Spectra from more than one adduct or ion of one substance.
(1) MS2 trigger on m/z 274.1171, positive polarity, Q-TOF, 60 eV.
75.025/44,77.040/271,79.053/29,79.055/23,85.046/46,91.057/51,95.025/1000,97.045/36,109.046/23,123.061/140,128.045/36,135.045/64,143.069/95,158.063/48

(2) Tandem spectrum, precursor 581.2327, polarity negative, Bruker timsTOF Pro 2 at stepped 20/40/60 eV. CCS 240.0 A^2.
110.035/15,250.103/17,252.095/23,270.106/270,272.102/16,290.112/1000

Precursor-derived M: 291.1204 from 274.1171 as [M+H-H2O]+, 291.1200 from 581.2327 as [2M-H]-.
1. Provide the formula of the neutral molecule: C12H16F3N3O2
2. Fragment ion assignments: from the [2M-H]- precursor, 290.112 C12H15F3N3O2-; 270.106 C12H14F2N3O2-
3. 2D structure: O=C(NCC1(O)CCCC(C(F)(F)F)C1)c1cc[nH]n1
